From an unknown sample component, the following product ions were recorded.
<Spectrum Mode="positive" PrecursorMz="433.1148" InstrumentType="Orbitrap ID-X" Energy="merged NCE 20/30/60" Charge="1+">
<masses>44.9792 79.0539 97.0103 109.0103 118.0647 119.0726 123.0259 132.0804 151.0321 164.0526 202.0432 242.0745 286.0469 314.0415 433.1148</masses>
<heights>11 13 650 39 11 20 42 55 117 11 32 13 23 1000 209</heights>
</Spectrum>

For [M+H]+ the neutral molecule weighs 433.1148 - 1.0073 = 432.1075.
Only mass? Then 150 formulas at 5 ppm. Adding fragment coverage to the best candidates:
C20H16ClF3N6 -0.4 ppm, 55%
C14H24Cl2F2N6OS -0.5 ppm, 97%
C23H20N4OS2 -0.8 ppm, 100%
C16H22Cl2N6O4 -1.0 ppm, 55%
C19H17FN4O7 -1.4 ppm, 55%
On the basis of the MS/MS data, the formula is C23H20N4OS2 (-0.8 ppm; 16 rings and double bonds).
Breaking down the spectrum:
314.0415 C15H12N3OS2+, loss of C8H9N
202.0432 C10H8N3S+, loss of C13H13NOS
132.0804 C9H10N+, loss of C14H11N3OS2
97.0103 C5H5S+, loss of C18H16N4OS
Substructure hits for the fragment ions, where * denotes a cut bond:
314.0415 *C(=O)CSc1nnc(Cc2cccs2)n1-c1ccccc1
202.0432 *CSc1nnc(C*)n1-c1ccccc1
97.0103 *Cc1cccs1
All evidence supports C23H20N4OS2 with the connectivity O=C(CSc1nnc(Cc2cccs2)n1-c1ccccc1)N1CCc2ccccc21.
